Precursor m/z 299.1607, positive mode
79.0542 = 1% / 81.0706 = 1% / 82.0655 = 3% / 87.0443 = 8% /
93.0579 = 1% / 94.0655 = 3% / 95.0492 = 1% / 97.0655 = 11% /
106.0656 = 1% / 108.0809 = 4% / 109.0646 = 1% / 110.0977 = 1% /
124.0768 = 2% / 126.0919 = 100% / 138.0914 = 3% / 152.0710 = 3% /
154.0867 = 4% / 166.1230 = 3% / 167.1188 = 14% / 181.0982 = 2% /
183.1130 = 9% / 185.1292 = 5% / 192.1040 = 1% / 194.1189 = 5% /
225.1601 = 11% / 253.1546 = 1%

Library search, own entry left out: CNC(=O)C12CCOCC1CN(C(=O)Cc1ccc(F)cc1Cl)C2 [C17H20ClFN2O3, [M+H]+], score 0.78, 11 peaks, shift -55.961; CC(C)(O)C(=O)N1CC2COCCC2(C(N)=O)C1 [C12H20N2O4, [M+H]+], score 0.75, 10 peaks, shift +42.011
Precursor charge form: [M+H]+
exact_mass_neutral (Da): 298.1529
Which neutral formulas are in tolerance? C14H22N2O5 (+1.9 ppm), C8H23N6O4P (+5.3 ppm), C14H22F4O2 (-7.3 ppm); 25 CHNOPSFCl formulas within 10 ppm
Anyone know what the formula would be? C14H22N2O5
What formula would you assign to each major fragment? 225.1601 C12H21N2O2+; 167.1188 C9H15N2O+; 126.0919 C7H12NO+
Proposed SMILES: CNC(=O)C12CCOCC1CN(C(=O)C(C)(C)C(=O)O)C2
Instrument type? Bruker timsTOF Pro 2
Energy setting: 40 eV
CCS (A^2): 165.4
